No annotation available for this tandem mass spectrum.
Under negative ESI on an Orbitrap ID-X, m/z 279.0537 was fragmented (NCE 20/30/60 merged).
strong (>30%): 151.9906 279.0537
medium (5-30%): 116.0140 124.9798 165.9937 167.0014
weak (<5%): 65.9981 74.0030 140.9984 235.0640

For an [M-H]- ion, the uncharged species has mass 279.0537 + 1.0073 = 280.0610 Da.
22 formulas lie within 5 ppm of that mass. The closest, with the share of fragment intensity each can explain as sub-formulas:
C12H13N2O4P -1.1 ppm, 98%
C13H13ClN2O3 -1.8 ppm, 98%
C7H14ClN6O2P +1.9 ppm, 89%
C6H12F4N4O2S -2.6 ppm, 88%
The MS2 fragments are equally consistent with C13H13ClN2O3 and with C12H13N2O4P; C13H13ClN2O3 is the formula (-1.8 ppm, RDBE 8).
Explained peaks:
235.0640 C12H12ClN2O-, loss of carbon dioxide (CO2)
167.0014 C7H4ClN2O-, loss of C6H8O2
165.9937 C7H3ClN2O-, loss of C6H9O2
151.9906 C7H3ClNO-, loss of C6H9NO2
116.0140 C7H2NO-, loss of C6H10ClNO2
Here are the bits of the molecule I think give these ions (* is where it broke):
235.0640 *C1CCN(c2noc3ccc(Cl)cc23)CC1
167.0014 *N(*)c1noc2ccc(Cl)cc12
165.9937 *N(*)c1noc2ccc(Cl)cc12
151.9906 *c1noc2ccc(Cl)cc12
Spectrum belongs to 1-(5-chloro-1,2-benzoxazol-3-yl)piperidine-4-carboxylic acid (C13H13ClN2O3); structure given as O=C(O)C1CCN(c2noc3ccc(Cl)cc23)CC1.
